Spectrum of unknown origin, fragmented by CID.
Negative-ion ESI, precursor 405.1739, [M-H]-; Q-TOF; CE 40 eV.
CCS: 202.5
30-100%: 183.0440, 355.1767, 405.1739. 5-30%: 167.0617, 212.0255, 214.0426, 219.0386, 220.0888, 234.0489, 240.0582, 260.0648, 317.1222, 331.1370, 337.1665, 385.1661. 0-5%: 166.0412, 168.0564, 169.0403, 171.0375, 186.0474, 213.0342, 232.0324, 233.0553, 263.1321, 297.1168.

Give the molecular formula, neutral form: C20H24F2N4O3. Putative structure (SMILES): COCC(O)CN1CCC(Nc2c(C#N)cnc3ccc(OC(F)F)cc23)CC1.
